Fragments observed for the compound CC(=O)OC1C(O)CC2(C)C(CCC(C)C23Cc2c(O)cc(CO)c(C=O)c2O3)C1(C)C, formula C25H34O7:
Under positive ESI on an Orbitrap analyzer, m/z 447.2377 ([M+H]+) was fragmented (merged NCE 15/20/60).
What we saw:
- S 30-100%: 369.2063 [C23H29O4+] 163.0392 [C9H7O3+]
- M 5-30%: 351.1958 [C23H27O3+] 387.2170 [C23H31O5+] 215.0708 [C13H11O3+] 318.1058 135.0442 [C8H7O2+] 429.2282 [C25H33O6+] 137.1321 [C10H17+] 181.0493 [C9H9O4+] 95.0854 [C7H11+] 107.0491 [C7H7O+] 81.0696 [C6H9+]
- W 0-5%: 145.1015 [C11H13+] 119.0855 [C9H11+] 79.0541 [C6H7+]
